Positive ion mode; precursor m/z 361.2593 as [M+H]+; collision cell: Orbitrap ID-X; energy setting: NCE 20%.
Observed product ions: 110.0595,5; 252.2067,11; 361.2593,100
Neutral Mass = 360.2525
Precursor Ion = C20H33N4O2+
Fragments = 252.2067 C14H26N3O+, 110.0595 C6H8NO+
Formula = C20H32N4O2
Rdbe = 7
Groups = tertiary amine, piperidine, piperazine, alkyne
Smiles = Cc1noc(C)c1CN1CCC(OCC#CCN2CCN(C)CC2)CC1
